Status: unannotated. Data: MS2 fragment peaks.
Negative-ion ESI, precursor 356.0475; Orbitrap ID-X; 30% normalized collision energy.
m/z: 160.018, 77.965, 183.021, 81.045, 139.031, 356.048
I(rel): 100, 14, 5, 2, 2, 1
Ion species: [M-H]-
What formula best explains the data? C14H16ClN3O4S
Rings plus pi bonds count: 8
Structure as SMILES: Cn1cc(S(=O)(=O)NCC(Cc2cccc(Cl)c2)C(=O)O)cn1
